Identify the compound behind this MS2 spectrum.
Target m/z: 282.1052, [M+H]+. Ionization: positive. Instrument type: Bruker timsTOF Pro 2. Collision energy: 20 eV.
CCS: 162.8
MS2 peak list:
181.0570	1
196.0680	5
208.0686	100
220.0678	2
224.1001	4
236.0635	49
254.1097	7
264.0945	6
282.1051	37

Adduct [M+H]+ -> M = 282.1052 - 1.0073 = 281.0979 Da
Accurate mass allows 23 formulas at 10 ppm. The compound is C13H13F2N3O2 (+1.2 ppm, 8 rings plus double bonds).
Major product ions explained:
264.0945 C13H12F2N3O+, loss of water (H2O)
254.1097 C12H14F2N3O+, loss of carbon monoxide (CO)
236.0635 C11H8F2N3O+, loss of ethanol (C2H6O)
224.1001 C11H12F2N3+, loss of C2H2O2
208.0686 C10H8F2N3+, loss of C3H6O2 (methyl acetate or propionic acid)
196.0680 C9H8F2N3+, loss of C4H6O2
Portions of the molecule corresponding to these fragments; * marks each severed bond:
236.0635 *CC(=O)Nc1cc(-c2cccc(F)c2F)n[nH]1
196.0680 *Nc1cc(-c2cccc(F)c2F)n[nH]1
Structure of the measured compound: N-[3-(2,3-difluorophenyl)-1H-pyrazol-5-yl]-2-ethoxyacetamide, C13H13F2N3O2, CCOCC(=O)Nc1cc(-c2cccc(F)c2F)n[nH]1.
